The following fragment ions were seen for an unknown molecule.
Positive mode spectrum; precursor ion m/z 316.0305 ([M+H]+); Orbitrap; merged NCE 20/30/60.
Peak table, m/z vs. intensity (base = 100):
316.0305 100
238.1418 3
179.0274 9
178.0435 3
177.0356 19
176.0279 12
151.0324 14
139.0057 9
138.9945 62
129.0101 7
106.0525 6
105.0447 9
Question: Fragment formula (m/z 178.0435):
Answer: C8H8N3S+
Question: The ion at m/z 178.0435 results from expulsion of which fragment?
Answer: C7H3ClO
Question: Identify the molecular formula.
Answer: C15H10ClN3OS
Question: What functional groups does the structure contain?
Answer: amide, benzene ring, pyridine, thiazole, aryl chloride
Question: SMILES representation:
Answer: O=C(Nc1nc(-c2ccncc2)cs1)c1cccc(Cl)c1
